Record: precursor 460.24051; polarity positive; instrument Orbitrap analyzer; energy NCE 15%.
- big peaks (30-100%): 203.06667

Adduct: [M+H]+
Formula: C25H31F2N3O3
Rdbe: 11
Smiles: N1(C(=O)NC(C(=O)OC)C(C)CC)CCN(C(c2ccc(F)cc2)c2ccc(F)cc2)CC1
Name: C25H31F2N3O3
